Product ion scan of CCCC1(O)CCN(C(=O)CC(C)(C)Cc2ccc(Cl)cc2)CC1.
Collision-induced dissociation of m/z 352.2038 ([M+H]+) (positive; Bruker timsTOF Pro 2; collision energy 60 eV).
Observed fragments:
Major, > 30 %: 125.0158 | Moderate, 5–30 %: 156.0940, 141.0707, 139.0314, 84.0816 | Minor, ≤ 5 %: 126.1285, 103.0549, 89.0393
Ion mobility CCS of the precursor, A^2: 187.5
